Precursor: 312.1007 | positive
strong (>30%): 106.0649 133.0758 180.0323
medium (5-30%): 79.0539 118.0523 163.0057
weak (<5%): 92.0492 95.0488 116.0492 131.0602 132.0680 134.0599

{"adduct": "[M+H]+", "formula": "C16H14ClN5", "fragments": "180.0323 C8H7ClN3+; 163.0057 C8H4ClN2+; 133.0758 C8H9N2+; 132.0680 C8H8N2+; 131.0602 C8H7N2+; 118.0523 C7H6N2+; 116.0492 C8H6N+; 106.0649 C7H8N+", "smiles": "Clc1ccc2ncnc(N3C4CCC3c3cn[nH]c3C4)c2c1", "instrument": "Orbitrap ID-X", "collision_energy": "NCE 60"}
